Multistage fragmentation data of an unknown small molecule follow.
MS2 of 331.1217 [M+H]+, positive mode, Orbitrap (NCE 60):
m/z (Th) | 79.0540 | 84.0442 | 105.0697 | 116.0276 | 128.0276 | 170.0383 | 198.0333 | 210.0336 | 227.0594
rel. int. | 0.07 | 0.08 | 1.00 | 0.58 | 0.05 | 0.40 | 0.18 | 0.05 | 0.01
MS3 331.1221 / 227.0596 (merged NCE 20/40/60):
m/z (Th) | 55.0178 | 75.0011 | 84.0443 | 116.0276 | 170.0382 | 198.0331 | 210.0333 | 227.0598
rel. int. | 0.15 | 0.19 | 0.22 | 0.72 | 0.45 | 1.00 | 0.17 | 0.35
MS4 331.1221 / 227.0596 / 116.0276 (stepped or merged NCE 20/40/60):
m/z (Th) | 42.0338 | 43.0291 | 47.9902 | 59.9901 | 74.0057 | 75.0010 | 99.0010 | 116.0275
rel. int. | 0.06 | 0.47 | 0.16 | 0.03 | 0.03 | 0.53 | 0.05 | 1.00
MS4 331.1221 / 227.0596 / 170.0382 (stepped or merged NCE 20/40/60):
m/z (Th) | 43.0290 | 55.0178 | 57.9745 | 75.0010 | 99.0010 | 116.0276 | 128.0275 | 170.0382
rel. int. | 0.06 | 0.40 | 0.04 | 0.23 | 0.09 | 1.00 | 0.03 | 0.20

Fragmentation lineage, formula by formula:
C16H19N4O2S+, minus C8H8 gives C8H11N4O2S+, minus C5H5NO2 gives C3H6N3S+
C16H19N4O2S+, minus C8H8 gives C8H11N4O2S+, minus C2H3NO gives C6H8N3OS+
FORMULA: C16H18N4O2S
SMILES: Cc1nnc(NC(=O)C2CC(=O)N(C(C)c3ccccc3)C2)s1
NAME: N-(5-methyl-1,3,4-thiadiazol-2-yl)-5-oxo-1-(1-phenylethyl)pyrrolidine-3-carboxamide
